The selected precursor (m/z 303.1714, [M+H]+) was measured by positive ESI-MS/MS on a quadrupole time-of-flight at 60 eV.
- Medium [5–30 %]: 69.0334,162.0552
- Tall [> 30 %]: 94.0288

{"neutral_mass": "302.1630", "precursor_ion": "C17H23N2O3+", "fragments": "162.0552 C9H8NO2+; 94.0288 C5H4NO+; 69.0334 C4H5O+", "formula": "C17H22N2O3", "rdbe": "8", "groups": "tertiary amine, morpholine, furan", "smiles": "Cc1oc(-c2ccco2)nc1CN1CCOC2(CCCC2)C1"}
